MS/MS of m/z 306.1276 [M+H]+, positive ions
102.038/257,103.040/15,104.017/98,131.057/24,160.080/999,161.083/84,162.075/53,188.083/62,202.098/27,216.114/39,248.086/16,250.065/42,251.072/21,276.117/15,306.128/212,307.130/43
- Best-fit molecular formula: C15H19N3O2S
- Formula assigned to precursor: C15H20N3O2S+
- Assigned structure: C1CS(=O)CC(C)(C)N1Cc1nc(-c2ccccc2)no1
- Which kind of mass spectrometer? Bruker timsTOF Pro 2
- CE: 20 eV
- Collision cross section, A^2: 167.0
